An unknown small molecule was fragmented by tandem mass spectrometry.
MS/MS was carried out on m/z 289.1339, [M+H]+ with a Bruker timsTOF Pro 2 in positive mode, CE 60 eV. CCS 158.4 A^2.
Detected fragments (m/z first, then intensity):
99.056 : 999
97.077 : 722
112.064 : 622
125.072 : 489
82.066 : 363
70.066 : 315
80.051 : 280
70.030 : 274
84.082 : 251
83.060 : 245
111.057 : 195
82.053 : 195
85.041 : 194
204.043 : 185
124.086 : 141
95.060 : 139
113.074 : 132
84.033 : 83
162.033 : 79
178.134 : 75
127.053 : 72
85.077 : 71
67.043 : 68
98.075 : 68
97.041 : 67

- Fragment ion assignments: 125.072 C6H9N2O+; 112.064 C5H8N2O+; 99.056 C4H7N2O+; 97.077 C5H9N2+; 82.066 C5H8N+; 80.051 C5H6N+; 70.066 C4H8N+; 70.030 C3H4NO+
- Can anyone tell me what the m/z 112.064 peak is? C5H8N2O+
- Which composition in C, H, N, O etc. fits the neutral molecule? C11H20N4O3S
- Deduced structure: C1CCN(S(=O)(=O)N2CC(N3CCNC3=O)C2)C1C
- What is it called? 1-{1-[(2-methylpyrrolidin-1-yl)sulfonyl]azetidin-3-yl}imidazolidin-2-one
